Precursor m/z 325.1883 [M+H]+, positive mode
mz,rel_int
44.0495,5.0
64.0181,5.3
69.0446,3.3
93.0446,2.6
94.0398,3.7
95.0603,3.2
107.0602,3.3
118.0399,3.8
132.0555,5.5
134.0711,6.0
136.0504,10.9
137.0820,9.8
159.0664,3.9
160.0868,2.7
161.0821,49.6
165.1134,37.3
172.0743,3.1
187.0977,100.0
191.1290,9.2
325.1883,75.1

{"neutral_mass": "324.1811", "formula": "C16H20N8", "fragments": "191.1290 C10H15N4+, 187.0977 C10H11N4+, 165.1134 C8H13N4+, 161.0821 C8H9N4+, 137.0820 C6H9N4+", "groups": "piperazine, pyrazole, pyrimidine", "smiles": "CCNc1nccc(N2CCN(c3nccn4nccc34)CC2)n1", "name": "N-ethyl-4-(4-{pyrazolo[1,5-a]pyrazin-4-yl}piperazin-1-yl)pyrimidin-2-amine", "instrument": "Orbitrap ID-X, MSn scans merged into one pseudo-MS2", "collision_energy": "merged NCE 20/40/45/60"}
